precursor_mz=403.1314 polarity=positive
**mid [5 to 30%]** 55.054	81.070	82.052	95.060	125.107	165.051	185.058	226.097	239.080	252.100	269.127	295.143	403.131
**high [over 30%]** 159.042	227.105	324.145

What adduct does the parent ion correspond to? [M+H]+
Empirical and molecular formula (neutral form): C18H21F3N2O3S
What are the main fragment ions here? 324.145 C17H19F3N2O+, 227.105 C13H14F3+, 159.042 C8H6F3+
Translate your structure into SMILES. CC(c1nc(C2(c3cccc(C(F)(F)F)c3)CCCCC2)no1)S(C)(=O)=O
Structure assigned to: 5-(1-methanesulfonylethyl)-3-{1-[3-(trifluoromethyl)phenyl]cyclohexyl}-1,2,4-oxadiazole
Instrument: Orbitrap ID-X
Energy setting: stepped or merged NCE 20/30/60
